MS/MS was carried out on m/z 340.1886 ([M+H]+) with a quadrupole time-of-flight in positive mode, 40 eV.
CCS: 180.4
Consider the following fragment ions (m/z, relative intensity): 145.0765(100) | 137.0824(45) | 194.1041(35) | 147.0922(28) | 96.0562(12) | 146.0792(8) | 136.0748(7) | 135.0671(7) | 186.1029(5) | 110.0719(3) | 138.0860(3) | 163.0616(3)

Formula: C17H21N7O
Smiles: CNC(=O)C1Cn2c(C)nnc2CN1Cc1nc2ccccc2n1C
